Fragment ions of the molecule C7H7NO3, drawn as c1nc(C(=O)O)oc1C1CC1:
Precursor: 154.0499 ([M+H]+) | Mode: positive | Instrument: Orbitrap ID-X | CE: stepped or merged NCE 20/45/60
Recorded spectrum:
**major [>30%]** 154.050
**moderate [5-30%]** 53.038, 80.049, 67.041, 82.065, 69.033, 65.038
**minor [<5%]** 54.034, 108.044, 55.054, 41.038
